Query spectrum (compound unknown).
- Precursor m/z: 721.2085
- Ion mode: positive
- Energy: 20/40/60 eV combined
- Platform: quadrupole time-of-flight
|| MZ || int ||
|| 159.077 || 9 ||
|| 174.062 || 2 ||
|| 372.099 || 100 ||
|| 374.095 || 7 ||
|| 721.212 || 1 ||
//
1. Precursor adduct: [2M+Na]+
2. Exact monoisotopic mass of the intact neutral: 349.1096
3. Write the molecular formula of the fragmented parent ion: C32H38N6NaO8S2+
4. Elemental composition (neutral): C16H19N3O4S
5. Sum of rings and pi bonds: 9
6. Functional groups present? sulfone; benzene ring
7. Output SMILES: c1(C2CC2)nnc(CS(=O)(=O)c2ccc3c(c2)OCCCO3)n1C
